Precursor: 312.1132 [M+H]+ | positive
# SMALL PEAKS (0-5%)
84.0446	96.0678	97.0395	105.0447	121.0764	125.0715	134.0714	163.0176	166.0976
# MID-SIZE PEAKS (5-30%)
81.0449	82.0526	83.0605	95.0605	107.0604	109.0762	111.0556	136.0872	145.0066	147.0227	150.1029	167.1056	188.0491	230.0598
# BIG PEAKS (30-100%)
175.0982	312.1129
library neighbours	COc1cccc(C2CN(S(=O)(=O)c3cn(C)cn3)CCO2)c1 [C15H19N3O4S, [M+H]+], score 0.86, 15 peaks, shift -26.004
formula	C12H17N5O3S
fragments	188.0491 C6H10N3O2S+, 145.0066 C4H5N2O2S+, 136.0872 C7H10N3+, 109.0762 C6H9N2+, 95.0605 C5H7N2+, 83.0605 C4H7N2+, 82.0526 C4H6N2+, 81.0449 C4H5N2+
groups	sulfonamide, morpholine, imidazole, pyrazole
smiles	Cn1cnc(S(=O)(=O)N2CCOC(c3cnn(C)c3)C2)c1
instrument	Bruker timsTOF Pro 2
collision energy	20/40/60 eV combined
ccs	166.7
